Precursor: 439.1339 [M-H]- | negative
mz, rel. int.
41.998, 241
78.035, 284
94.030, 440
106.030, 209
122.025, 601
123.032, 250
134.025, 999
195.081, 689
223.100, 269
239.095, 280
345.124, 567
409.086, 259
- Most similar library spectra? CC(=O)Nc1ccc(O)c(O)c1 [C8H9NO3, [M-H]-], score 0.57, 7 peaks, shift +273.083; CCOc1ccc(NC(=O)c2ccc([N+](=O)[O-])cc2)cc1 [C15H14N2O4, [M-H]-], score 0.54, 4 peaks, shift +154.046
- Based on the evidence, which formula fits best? C23H24N2O5S
- Canonical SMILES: COc1ccc(OC)c(NS(=O)(=O)c2ccc(NC(=O)CCc3ccccc3)cc2)c1
- Which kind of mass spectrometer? Orbitrap ID-X, MSn scans merged into one pseudo-MS2
- Which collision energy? stepped or merged NCE 20/40/45/60
